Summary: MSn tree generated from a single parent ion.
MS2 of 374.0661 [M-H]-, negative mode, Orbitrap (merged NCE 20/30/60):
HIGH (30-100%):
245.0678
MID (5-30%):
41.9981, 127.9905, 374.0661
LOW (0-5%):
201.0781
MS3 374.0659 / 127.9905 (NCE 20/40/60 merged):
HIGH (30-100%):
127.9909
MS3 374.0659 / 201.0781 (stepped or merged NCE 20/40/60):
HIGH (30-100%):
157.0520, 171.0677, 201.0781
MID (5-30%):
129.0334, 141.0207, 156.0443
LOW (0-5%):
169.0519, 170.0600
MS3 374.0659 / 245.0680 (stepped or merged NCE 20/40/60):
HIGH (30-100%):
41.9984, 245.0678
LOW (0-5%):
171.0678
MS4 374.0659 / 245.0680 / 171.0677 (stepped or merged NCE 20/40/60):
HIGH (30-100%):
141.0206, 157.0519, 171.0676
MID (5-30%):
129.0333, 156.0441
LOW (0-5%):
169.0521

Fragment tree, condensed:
C16H13ClN5O4-, minus C11H10N4O3 gives C5H3ClNO-
C16H13ClN5O4-, minus C6H4ClNO3 gives C10H9N4O-
C16H13ClN5O4-, minus C5H4ClNO gives C11H9N4O3-
Write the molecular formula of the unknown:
C16H14ClN5O4
Give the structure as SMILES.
Cn1c(=O)[nH]c(=O)c2cc(C(=O)NCCOc3ncccc3Cl)cnc21
